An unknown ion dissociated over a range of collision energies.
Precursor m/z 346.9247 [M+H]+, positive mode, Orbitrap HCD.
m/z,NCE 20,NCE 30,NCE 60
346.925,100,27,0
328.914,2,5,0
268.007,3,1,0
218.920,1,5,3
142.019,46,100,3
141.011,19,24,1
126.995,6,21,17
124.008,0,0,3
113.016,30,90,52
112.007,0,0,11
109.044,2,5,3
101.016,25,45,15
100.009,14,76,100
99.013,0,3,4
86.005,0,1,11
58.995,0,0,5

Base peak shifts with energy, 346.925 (C11H9BrClN2O2S+) first, then 100.009 (C3H4N2S+) at the top of the ramp.
Formula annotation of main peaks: 112.007 C6H5Cl+, 100.009 C3H4N2S+, 86.005 C3H4NS+
From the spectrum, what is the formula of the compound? C11H8BrClN2O2S
Structure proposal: O=C(COc1ccc(Cl)cc1Br)Nc1nccs1
